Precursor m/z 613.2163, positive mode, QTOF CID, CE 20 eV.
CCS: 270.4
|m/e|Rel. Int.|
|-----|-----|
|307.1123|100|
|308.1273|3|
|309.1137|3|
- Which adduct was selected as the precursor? [2M+H]+
- Neutral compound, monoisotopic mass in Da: 306.1038
- Which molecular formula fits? C15H18N2O3S
- Which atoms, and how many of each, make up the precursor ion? C30H37N4O6S2+
